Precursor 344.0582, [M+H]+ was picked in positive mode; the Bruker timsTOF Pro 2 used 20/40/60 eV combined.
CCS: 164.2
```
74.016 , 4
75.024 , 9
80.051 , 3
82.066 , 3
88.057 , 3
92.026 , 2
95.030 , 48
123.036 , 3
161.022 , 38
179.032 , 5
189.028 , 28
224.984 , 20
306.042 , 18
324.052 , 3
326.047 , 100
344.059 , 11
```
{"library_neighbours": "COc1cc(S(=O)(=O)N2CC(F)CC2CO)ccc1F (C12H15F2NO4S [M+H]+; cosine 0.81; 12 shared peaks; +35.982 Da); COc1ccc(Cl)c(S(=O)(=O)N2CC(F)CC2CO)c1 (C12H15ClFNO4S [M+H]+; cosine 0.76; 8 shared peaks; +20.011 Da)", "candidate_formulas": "C12H13F4NO4S (+2.3 ppm), C10H10FN7O4S (+3.0 ppm), C8H18ClF3N3O2PS (+3.3 ppm), C9H18ClN5O3S2 (-8.8 ppm), C8H15F5N3O2PS (-9.8 ppm); 102 CHNOPSFCl formulas within 10 ppm", "formula": "C12H13F4NO4S", "smiles": "O=S(=O)(c1cccc(OC(F)(F)F)c1)N1CC(F)CC1CO"}
